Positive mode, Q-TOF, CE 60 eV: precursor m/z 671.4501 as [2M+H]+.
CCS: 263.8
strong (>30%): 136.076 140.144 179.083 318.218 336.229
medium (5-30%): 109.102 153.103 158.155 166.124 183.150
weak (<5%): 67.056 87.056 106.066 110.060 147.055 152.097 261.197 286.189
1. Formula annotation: C18H29N3O3
2. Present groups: alcohol, methoxy, urea, pyridine
3. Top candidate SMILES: COc1cnccc1C(C)NC(=O)N(C)CC1(O)CCCCCC1
